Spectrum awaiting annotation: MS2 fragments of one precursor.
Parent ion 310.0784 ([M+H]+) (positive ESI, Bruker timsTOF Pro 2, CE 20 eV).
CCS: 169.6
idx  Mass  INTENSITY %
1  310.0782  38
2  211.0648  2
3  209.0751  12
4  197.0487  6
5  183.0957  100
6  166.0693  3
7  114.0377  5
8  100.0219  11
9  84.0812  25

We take [M+H]+, so the intact neutral weighs 310.0784 - 1.0073 = 309.0711 Da.
Accurate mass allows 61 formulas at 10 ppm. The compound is C14H16ClN3OS (+2.8 ppm, 8 rings plus double bonds).
Reading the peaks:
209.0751 C10H13N2OS+, loss of C4H4ClN
197.0487 C9H10ClN2O+, loss of C5H7NS
183.0957 C9H15N2S+, loss of C5H2ClNO
100.0219 C4H6NS+, loss of C10H11ClN2O
84.0812 C5H10N+, loss of C9H7ClN2OS; tetrahydropyridinium (piperidine type)
Interpreted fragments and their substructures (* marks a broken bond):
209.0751 *C(=O)N1CCCCC1c1nc(C)cs1
197.0487 *CCCCN(*)C(=O)c1cc(Cl)c[nH]1
183.0957 *N1CCCCC1c1nc(C)cs1
100.0219 *c1nc(C)cs1
Spectrum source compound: Cc1csc(C2CCCCN2C(=O)c2cc(Cl)c[nH]2)n1, C14H16ClN3OS.
